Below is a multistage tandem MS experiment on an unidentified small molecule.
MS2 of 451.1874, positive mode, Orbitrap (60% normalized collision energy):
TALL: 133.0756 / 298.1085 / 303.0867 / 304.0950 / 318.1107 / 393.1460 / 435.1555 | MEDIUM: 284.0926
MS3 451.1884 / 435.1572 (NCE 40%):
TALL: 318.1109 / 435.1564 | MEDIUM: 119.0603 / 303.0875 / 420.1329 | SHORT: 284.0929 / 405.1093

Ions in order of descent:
C26H23N6O2+, minus CH4 gives C25H19N6O2+
{"adduct": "[M+H]+", "formula": "C26H22N6O2", "smiles": "COc1cc(OC)cc(-n2c(N)c(-c3nc4ccccc4n3C)c3nc4ccccc4nc32)c1"}
